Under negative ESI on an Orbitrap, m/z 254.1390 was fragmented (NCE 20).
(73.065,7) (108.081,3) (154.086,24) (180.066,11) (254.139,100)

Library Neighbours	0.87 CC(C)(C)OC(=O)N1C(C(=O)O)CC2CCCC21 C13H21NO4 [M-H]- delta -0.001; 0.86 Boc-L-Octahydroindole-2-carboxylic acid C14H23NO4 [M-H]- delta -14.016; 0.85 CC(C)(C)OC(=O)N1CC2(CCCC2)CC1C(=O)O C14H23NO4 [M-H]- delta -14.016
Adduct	[M-H]-
Formula	C13H21NO4
Precursor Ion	C13H20NO4-
Fragments	180.066 C9H10NO3-, 154.086 C8H12NO2-, 108.081 C7H10N-, 73.065 C4H9O-
Rdbe	4
Smiles	C1(C)(C)C2CN(C(=O)OC(C)(C)C)C(C(=O)O)C21
